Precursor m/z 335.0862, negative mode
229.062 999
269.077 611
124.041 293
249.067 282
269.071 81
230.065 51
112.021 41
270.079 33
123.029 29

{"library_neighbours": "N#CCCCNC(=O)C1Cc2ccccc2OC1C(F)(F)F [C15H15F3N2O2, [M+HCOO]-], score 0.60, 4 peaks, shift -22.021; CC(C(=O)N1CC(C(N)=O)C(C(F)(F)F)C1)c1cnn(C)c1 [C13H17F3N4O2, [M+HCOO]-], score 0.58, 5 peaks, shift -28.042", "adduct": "[M+HCOO]-", "neutral_mass": "290.0878", "formula": "C12H13F3N2O3", "fragments": "249.067 C12H10FN2O3-, 229.062 C12H9N2O3-, 124.041 C6H6NO2-", "smiles": "Cc1cc(C(=O)N2CC(C(N)=O)C(C(F)(F)F)C2)co1", "name": "(3S,4S)-1-(5-methylfuran-3-carbonyl)-4-(trifluoromethyl)pyrrolidine-3-carboxamide", "instrument": "Bruker timsTOF Pro 2", "collision_energy": "20 eV", "ccs": "168.3"}
